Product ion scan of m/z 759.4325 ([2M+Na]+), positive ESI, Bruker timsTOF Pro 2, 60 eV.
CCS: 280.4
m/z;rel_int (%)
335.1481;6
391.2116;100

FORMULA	C21H28N4O2
PRECURSOR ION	C42H56N8NaO4+
SMILES	Cc1cc(C(=O)N2CCC(NC(=O)c3ccccc3)CC2)nn1C(C)(C)C
